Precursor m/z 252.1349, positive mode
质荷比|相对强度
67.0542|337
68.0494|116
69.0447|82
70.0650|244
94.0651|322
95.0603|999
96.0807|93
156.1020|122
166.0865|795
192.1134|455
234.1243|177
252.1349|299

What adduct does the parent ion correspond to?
[M+H]+
Monoisotopic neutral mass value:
251.1270
Elemental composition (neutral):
C12H17N3O3
Proposed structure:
CC(C(=O)N1CCCC1CC(=O)O)n1cccn1
Instrument:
Orbitrap ID-X, MSn scans merged into one pseudo-MS2
CE:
NCE 20/30/40/60 merged
